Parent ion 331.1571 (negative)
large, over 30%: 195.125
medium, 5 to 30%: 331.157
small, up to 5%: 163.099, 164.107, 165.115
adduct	[M-H]-
candidate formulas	C17H21FN4O2 (-1.4 ppm), C18H25N2O2P (-3.0 ppm), C14H27F3O3S (+3.2 ppm), C18H30Cl2O (-9.0 ppm), C13H25N4O4P (+9.1 ppm); 42 CHNOPSFCl formulas within 10 ppm
formula	C17H21FN4O2
precursor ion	C17H20FN4O2-
smiles	COCc1n[nH]c(C2CCCCN2C(=O)Cc2ccccc2F)n1
instrument	Bruker timsTOF Pro 2
collision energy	20/40/60 eV combined
ccs	180.8
